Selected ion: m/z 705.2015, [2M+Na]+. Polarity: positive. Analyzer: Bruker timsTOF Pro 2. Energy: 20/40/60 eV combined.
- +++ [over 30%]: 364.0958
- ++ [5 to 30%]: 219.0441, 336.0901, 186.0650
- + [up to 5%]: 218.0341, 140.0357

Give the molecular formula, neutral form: C15H15N7OS
Assigned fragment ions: 364.0958 C15H15N7NaOS+
Structural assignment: Cn1cc(N2CCC(Sc3nnnn3-c3ccccc3)C2=O)cn1
